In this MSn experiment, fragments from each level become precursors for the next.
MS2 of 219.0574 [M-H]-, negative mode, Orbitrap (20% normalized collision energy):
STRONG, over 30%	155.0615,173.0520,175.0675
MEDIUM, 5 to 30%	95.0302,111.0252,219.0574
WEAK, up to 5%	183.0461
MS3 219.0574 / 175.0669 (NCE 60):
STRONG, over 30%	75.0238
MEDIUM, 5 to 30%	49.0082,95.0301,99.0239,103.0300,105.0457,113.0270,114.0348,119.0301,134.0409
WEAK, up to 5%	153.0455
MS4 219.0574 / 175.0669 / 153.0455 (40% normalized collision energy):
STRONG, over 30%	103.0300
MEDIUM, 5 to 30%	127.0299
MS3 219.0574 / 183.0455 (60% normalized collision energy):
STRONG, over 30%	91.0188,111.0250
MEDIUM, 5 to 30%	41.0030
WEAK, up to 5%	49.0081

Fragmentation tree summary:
C11H8FN2O2-, minus CO2 gives C10H8FN2-, minus FH3 gives C10H5N2-
formula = C11H9FN2O2
smiles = Cn1cncc1-c1cc(F)ccc1C(=O)O
